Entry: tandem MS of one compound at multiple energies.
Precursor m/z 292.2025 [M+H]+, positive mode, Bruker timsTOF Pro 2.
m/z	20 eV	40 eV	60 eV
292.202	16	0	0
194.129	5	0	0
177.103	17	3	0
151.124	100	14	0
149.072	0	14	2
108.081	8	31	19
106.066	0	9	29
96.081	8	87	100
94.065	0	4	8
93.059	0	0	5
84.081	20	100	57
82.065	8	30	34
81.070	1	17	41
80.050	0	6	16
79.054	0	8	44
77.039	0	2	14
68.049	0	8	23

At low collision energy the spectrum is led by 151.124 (C9H15N2+); at high energy, 96.081 (C6H10N+) takes over.
1. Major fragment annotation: 177.103 C10H13N2O+, 151.124 C9H15N2+, 149.072 C8H9N2O+, 108.081 C7H10N+, 106.066 C7H8N+, 96.081 C6H10N+, 84.081 C5H10N+, 82.065 C5H8N+
2. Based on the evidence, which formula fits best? C16H25N3O2
3. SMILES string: O=C(NC1CCC(O)CC1)N1CCC(n2cccc2)CC1
4. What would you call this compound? N-(4-hydroxycyclohexyl)-4-(1H-pyrrol-1-yl)piperidine-1-carboxamide
